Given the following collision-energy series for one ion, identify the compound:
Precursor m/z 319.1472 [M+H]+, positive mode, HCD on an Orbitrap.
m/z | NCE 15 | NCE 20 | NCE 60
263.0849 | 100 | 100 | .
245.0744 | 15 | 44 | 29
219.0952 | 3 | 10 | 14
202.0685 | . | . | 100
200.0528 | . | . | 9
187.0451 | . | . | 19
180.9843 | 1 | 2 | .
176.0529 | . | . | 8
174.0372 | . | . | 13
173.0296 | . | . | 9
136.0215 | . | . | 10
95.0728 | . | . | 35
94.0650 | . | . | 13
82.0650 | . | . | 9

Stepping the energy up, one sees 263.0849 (C13H15N2O2S+) lose its lead to 202.0685 (C12H12NS+).
1. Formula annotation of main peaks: 263.0849 C13H15N2O2S+; 245.0744 C13H13N2OS+; 219.0952 C12H15N2S+; 202.0685 C12H12NS+; 187.0451 C11H9NS+; 174.0372 C10H8NS+; 136.0215 C7H6NS+; 95.0728 C6H9N+
2. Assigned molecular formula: C17H22N2O2S
3. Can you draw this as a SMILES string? CC(C)(C)OC(=O)N1CCC(c2nc3ccccc3s2)CC1
